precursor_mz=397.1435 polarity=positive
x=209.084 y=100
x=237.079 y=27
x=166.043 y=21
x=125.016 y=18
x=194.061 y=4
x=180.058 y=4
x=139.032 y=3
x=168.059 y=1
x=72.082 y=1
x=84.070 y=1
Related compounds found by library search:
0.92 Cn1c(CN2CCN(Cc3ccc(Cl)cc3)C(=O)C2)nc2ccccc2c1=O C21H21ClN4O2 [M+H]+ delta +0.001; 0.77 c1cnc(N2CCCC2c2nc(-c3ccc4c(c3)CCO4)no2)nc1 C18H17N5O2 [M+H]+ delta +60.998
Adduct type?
[M+H]+
What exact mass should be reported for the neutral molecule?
396.1353
Formulas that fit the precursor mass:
C9H24ClF2N8O3P (-0.8 ppm), C10H26ClFN6O5S (+1.1 ppm), C21H21ClN4O2 (+2.3 ppm), C11H27ClF2N6OS2 (+4.5 ppm), C13H22F2N6O4S (-7.3 ppm); 157 CHNOPSFCl formulas within 10 ppm
What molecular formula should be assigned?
C21H21ClN4O2
Give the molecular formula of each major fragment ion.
237.079 C12H14ClN2O+, 209.084 C11H14ClN2+, 166.043 C9H9ClN+
Which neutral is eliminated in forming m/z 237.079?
C9H8N2O
Any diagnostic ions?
125.016 = chlorobenzyl
Report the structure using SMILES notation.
O=C1CN(CCc2nc3ccccc3c(=O)[nH]2)CCN1Cc1ccc(Cl)cc1
MS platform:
Bruker timsTOF Pro 2
Which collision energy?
40 eV
Collision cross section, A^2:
190.8
